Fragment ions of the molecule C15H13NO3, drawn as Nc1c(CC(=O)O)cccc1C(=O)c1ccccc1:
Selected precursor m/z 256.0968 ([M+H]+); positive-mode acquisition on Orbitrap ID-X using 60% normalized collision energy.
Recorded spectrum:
strong (>30%): 95.0491 104.0494 105.0335 132.0444 150.0549 167.0730 195.0678 210.0913
medium (5-30%): 77.0386 144.0569 155.0855 165.0699 180.0809 182.0965 208.0758 209.0836
